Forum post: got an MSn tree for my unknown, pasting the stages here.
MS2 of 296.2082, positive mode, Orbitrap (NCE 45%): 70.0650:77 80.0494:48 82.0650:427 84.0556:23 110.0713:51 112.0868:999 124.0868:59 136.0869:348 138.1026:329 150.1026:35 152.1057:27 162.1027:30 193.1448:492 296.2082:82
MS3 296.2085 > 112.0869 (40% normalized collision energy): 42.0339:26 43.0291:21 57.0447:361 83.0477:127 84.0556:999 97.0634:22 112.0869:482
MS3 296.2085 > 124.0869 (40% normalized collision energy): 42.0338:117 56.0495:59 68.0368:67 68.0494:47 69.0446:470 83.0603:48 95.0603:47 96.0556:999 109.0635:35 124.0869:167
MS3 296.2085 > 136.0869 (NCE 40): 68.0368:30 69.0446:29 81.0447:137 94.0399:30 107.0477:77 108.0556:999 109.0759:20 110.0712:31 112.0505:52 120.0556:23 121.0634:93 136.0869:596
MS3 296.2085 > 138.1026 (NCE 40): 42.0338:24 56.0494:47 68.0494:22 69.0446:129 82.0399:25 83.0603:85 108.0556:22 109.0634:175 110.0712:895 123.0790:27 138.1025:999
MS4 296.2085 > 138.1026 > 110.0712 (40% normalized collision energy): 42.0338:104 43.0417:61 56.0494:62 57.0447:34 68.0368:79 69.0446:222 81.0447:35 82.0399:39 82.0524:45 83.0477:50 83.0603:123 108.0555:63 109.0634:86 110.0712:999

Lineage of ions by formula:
C14H26N5O2+ -(C9H16N2O2)-> C5H10N3+
C14H26N5O2+ -(C8H16N2O2)-> C6H10N3+
C14H26N5O2+ -(C7H16N2O2)-> C7H10N3+
C14H26N5O2+ -(C7H14N2O2)-> C7H12N3+ -(C2H4)-> C5H8N3+
adduct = [M+H]+
formula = C14H25N5O2
smiles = CCn1ccnc1N1CCN(CC(=O)NCCOC)CC1
